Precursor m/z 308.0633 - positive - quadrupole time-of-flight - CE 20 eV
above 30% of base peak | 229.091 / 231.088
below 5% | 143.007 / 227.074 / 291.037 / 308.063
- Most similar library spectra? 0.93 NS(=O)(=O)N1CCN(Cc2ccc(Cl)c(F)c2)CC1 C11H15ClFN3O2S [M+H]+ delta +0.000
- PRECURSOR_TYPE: [M+H]+
- Anyone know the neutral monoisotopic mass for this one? 307.0558
- Formulas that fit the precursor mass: C12H19ClNO2PS (-0.8 ppm), C11H15ClFN3O2S (+0.9 ppm), C19H11ClFN (-1.2 ppm), C17H10FN3S (-6.3 ppm), C14H11F2N3OS (-10.0 ppm); 63 CHNOPSFCl formulas within 10 ppm
- Formula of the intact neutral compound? C11H15ClFN3O2S
- Major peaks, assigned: 229.091 C11H15ClFN2+
- Groups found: tertiary amine; sulfonamide; benzene ring; piperazine; aryl fluoride; aryl chloride
- Structural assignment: S(N)(=O)(=O)N1CCN(Cc2c(F)cccc2Cl)CC1
